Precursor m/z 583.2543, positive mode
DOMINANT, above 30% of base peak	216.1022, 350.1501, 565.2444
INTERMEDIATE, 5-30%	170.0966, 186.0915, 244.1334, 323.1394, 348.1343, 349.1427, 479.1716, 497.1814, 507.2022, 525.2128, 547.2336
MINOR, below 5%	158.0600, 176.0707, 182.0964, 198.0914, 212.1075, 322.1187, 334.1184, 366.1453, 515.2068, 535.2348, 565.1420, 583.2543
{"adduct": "[M+H]+", "formula": "C33H34N4O6", "fragments": "565.2444 C33H33N4O5+, 547.2336 C33H31N4O4+, 525.2128 C30H29N4O5+, 497.1814 C28H25N4O5+, 479.1716 C28H23N4O4+, 350.1501 C20H20N3O3+, 216.1022 C13H14NO2+, 186.0915 C12H12NO+", "name": "Okaramine D", "smiles": "COC1C2(O)C(=O)N3C=CC(C)(C)c4[nH]c5ccccc5c4C=C3C(=O)N2C23C(CO)C(C)(C)N2c2ccccc2C13O", "instrument": "Orbitrap ID-X", "collision_energy": "NCE 20%"}
